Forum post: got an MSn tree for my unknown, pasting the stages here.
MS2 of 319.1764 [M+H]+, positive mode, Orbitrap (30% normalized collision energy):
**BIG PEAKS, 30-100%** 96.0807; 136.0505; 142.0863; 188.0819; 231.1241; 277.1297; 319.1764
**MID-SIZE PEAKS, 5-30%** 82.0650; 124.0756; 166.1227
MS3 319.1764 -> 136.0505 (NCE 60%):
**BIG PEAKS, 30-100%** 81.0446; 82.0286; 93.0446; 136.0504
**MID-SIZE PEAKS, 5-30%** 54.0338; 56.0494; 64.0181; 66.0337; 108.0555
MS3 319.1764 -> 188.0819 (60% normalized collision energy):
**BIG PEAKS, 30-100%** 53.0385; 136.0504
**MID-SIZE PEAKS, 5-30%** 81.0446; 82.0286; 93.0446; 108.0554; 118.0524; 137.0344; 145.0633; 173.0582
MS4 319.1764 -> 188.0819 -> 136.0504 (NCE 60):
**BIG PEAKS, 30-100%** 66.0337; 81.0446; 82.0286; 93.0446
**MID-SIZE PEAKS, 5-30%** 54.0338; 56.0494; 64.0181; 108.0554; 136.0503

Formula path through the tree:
C16H23N4O3+ -(C10H17NO2)-> C6H6N3O+
C16H23N4O3+ -(C6H13NO2)-> C10H10N3O+ -(C4H4)-> C6H6N3O+
1. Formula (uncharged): C16H22N4O3
2. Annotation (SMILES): CCCOCC(=O)N1CCC(n2c(=O)[nH]c3cccnc32)CC1
